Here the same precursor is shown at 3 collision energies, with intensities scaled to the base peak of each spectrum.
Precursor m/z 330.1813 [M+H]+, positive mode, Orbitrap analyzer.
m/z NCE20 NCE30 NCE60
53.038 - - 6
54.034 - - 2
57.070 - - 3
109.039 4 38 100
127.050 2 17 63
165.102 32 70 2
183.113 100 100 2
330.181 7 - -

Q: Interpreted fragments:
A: 165.102 C9H13N2O+; 109.039 C5H5N2O+
Q: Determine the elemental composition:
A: C18H23N3O3
Q: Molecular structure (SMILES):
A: CCC(C)n1nc(C(=O)N2CCOc3ccc(OC)cc32)cc1C
